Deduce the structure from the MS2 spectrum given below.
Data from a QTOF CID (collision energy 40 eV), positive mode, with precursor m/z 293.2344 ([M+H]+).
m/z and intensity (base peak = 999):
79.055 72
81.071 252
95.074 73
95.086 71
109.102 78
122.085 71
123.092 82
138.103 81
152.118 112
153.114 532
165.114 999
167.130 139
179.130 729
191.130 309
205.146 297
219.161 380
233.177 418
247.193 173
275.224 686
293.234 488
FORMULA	C16H28N4O
SMILES	CCc1nc(N2CCCC(CO)(C(C)C)C2)nnc1CC
